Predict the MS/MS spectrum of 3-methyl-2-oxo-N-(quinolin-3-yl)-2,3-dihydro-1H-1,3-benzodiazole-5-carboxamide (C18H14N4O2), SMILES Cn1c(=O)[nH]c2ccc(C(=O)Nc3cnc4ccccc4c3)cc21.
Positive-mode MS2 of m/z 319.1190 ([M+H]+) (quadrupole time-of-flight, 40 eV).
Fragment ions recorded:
175.0508 100 C9H7N2O2+
171.0560 57 C10H7N2O+
147.0559 44 C8H7N2O+
145.0766 41 C9H9N2+
319.1197 15 C18H15N4O2+
146.0607 12
119.0611 6 C7H7N2+
118.0654 3
128.0503 2 C9H6N+
CCS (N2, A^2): 182.4
